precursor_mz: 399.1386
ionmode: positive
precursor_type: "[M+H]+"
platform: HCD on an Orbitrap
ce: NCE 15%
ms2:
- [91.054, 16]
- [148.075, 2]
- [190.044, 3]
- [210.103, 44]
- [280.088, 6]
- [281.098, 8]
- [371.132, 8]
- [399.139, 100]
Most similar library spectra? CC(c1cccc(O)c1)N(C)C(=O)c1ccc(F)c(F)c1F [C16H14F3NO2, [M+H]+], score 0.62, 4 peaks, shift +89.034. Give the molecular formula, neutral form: C22H18N6S. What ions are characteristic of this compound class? 91.054 = benzyl/tropylium. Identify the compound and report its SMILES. c1ccc(CSc2nnc(Cn3nnc4ccccc43)n2-c2ccccc2)cc1.
